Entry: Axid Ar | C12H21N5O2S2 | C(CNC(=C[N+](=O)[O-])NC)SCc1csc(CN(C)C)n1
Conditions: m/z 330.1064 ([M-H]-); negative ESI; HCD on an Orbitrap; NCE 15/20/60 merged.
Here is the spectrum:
+++ [above 30% of base peak] at m/z 142.0617 [C5H8N3O2-]; 142.9861 [C5H5NS2-]; 187.0362 [C7H11N2S2-]; 330.1056 [C12H20N5O2S2-].
++ [5-30%] at m/z 45.9930 [NO2-]; 57.9751; 60.0086; 110.0064 [C5H4NS-]; 116.0462 [C3H6N3O2-]; 141.9783 [C5H4NS2-].
+ [below 5%] at m/z 55.0296 [C2H3N2-].
